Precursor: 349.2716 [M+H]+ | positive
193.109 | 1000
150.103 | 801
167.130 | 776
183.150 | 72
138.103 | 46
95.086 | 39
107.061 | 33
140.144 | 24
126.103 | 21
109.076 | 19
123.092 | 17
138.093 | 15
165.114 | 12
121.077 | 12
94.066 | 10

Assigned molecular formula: C18H32N6O. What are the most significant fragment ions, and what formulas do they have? 193.109 C9H13N4O+, 183.150 C10H19N2O+, 167.130 C8H15N4+, 150.103 C8H12N3+, 138.103 C7H12N3+. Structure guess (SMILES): Cc1cc(CNC(=O)NC2CCC(CN(C)C)CC2)nc(N(C)C)n1. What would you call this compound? 1-{[2-(dimethylamino)-6-methylpyrimidin-4-yl]methyl}-3-{4-[(dimethylamino)methyl]cyclohexyl}urea. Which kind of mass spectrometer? Bruker timsTOF Pro 2. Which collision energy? 40 eV. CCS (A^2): 198.5.
